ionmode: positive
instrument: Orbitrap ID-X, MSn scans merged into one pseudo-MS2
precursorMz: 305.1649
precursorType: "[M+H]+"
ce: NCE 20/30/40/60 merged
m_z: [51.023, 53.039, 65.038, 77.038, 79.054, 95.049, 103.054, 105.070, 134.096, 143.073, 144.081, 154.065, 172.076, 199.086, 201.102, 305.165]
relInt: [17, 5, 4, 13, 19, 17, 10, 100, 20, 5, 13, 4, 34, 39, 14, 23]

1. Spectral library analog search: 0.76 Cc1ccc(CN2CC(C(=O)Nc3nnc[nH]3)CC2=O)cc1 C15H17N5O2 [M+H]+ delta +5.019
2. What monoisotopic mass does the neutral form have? 304.1576
3. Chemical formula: C20H20N2O
4. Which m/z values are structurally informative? 77.038 = phenyl
5. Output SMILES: C(c1ccc(C)cc1)N1CCc2[nH]c3ccccc3c(=O)c2C1
